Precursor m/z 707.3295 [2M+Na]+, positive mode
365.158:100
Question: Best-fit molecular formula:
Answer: C18H22N4O3
Question: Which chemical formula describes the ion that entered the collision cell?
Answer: C36H44N8NaO6+
Question: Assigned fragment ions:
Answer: 365.158 C18H22N4NaO3+
Question: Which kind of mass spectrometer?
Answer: Bruker timsTOF Pro 2
Question: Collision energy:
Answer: stepped 20/40/60 eV
Question: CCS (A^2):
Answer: 248.2
